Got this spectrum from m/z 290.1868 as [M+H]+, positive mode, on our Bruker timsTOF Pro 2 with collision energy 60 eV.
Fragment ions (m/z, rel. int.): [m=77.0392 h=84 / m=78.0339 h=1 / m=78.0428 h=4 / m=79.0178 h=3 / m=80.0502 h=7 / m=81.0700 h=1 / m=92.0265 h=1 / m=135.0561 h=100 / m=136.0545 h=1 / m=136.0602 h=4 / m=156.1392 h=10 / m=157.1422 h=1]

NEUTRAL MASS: 289.1790
PRECURSOR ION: C16H24N3O2+
FRAGMENTS: 156.1392 C9H18NO+, 135.0561 C7H7N2O+, 77.0392 C6H5+
FORMULA: C16H23N3O2
RDBE: 7
GROUPS: amide; piperidine; pyrazole
SMILES: O=C(c1cc(C2CC2)[nH]n1)N1CCC2(CCOCC2)CC1
